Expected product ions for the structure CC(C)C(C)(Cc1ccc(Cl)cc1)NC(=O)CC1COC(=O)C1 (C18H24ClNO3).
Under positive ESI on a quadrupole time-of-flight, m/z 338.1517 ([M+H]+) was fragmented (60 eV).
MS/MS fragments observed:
125.016 100
98.061 53
109.029 46
126.056 30
81.034 23
103.055 21
85.029 18
84.045 17
139.032 14
99.044 11
80.050 10
89.039 9
144.067 8
99.000 6
108.045 6
CCS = 178.8
